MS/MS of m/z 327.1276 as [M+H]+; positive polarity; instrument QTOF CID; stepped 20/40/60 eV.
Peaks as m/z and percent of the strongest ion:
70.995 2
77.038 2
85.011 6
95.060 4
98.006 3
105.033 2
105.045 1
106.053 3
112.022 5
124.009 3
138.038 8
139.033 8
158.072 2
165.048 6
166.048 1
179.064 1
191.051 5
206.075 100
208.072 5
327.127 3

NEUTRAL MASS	326.1201
PRECURSOR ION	C17H19N4OS+
FRAGMENTS	206.075 C10H12N3S+; 139.033 C6H7N2S+
DIAGNOSTIC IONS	105.033 = benzoyl
FORMULA	C17H18N4OS
RDBE	11
GROUPS	amide; benzene ring; pyrazole; thiazole
SMILES	c1ccccc1C(=O)NC(C)(C)c1nc(-c2cnn(C)c2)cs1
